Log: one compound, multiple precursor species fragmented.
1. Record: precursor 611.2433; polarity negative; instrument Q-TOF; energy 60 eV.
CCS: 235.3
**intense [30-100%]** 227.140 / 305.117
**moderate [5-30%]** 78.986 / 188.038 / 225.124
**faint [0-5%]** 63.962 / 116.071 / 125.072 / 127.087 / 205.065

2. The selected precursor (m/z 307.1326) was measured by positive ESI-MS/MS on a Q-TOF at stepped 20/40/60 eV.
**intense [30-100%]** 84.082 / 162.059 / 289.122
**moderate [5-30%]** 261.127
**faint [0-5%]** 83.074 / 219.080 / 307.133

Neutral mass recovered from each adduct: 306.1253 from 611.2433 as [2M-H]-, 306.1253 from 307.1326 as [M+H]+.
- Suggest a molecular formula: C12H22N2O5S
- Note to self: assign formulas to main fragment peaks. from the [2M-H]- precursor, 305.117 C12H21N2O5S-; 227.140 C11H19N2O3-; 225.124 C11H17N2O3-; 188.038 C7H10NO3S-; 78.986 CH3O2S-
- Identify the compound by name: 3-[(1-methanesulfonylpiperidin-2-yl)formamido]-2,2-dimethylpropanoic acid
- What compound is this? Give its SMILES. CC(C)(CNC(=O)C1CCCCN1S(C)(=O)=O)C(=O)O
